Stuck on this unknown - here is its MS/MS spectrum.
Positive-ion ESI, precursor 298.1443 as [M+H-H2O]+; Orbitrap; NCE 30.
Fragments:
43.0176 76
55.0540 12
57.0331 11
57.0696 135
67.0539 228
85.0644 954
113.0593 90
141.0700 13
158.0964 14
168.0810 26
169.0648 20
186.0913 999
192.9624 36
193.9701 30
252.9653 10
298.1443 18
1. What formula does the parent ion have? C18H20NO3+
2. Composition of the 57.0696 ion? C4H9+
3. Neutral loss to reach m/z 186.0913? C6H8O2
4. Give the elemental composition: C18H21NO4
5. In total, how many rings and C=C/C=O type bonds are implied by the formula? 9
6. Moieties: amide, alcohol, benzene ring, furan
7. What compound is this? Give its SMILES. O=C(NCC(O)c1ccc(-c2ccco2)cc1)C1CCOCC1
